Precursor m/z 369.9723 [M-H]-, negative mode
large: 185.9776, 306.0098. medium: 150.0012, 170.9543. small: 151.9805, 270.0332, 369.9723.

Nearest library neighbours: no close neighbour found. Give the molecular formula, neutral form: C13H10ClN3O4S2. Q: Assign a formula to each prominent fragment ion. 306.0098 C13H9ClN3O2S-, 270.0332 C13H8N3O2S-. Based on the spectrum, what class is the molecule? Amino acids, peptides, and analogues. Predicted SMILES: CN1C(C(=O)Nc2ccccn2)=C(O)c2sc(Cl)cc2S1(=O)=O. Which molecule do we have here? Lornoxicam. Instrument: Orbitrap ID-X. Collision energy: NCE 20%.
